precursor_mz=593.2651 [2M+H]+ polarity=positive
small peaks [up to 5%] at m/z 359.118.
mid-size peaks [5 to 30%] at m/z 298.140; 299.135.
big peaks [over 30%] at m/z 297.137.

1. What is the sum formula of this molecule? C15H21ClN2O2
2. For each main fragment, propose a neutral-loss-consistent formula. 297.137 C15H22ClN2O2+
3. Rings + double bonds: 6
4. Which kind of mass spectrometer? Bruker timsTOF Pro 2
5. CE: 20 eV
6. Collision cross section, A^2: 235.9
